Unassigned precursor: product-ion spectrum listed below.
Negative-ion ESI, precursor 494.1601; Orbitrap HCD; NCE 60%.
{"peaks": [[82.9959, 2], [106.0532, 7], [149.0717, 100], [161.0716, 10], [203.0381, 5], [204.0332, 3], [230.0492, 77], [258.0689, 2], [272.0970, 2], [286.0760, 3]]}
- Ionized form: [M+HCOO]-
- Chemical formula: C24H24ClN5O2
- Structural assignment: n1nc(-c2ccc(Cl)cc2)ccc1N1CCCC(C(=O)Nc2ccc(NC(C)=O)cc2)C1
